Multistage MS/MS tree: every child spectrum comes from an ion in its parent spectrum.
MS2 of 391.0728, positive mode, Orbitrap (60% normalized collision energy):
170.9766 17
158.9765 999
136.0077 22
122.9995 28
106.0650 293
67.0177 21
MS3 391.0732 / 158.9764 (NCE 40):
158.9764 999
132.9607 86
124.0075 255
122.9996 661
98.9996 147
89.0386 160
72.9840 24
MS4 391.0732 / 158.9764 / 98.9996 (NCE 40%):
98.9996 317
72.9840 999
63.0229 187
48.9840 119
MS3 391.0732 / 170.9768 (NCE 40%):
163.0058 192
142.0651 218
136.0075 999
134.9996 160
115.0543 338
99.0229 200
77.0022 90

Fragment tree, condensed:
C18H17Cl2N4O2+, minus C11H12N4O2 gives C7H5Cl2+, minus C2HCl gives C5H4Cl+
Question: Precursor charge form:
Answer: [M+H]+
Question: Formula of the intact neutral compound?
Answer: C18H16Cl2N4O2
Question: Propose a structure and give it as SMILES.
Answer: Cc1c(C(=O)Nc2ccc(CO)cc2)nnn1Cc1ccc(Cl)c(Cl)c1
Question: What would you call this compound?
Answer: SCD inhibitor 1
